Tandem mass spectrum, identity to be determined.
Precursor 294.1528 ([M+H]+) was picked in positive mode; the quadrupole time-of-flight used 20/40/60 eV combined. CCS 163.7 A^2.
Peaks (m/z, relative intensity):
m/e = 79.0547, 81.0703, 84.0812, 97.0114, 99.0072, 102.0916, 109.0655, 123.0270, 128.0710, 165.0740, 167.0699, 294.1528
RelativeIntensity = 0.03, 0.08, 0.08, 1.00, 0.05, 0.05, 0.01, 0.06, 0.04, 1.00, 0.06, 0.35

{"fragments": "165.0740 C10H13S+; 128.0710 C6H10NO2+; 123.0270 C7H7S+; 102.0916 C5H12NO+; 97.0114 C5H5S+; 84.0812 C5H10N+; 81.0703 C6H9+; 79.0547 C6H7+", "diagnostic_ions": "84.0812 = tetrahydropyridinium (piperidine type)", "formula": "C16H23NO2S", "rdbe": "6", "groups": "amide, alcohol, piperidine, thiophene", "smiles": "O=C(N1CCC(O)CC1)C1(c2cccs2)CCCCC1"}
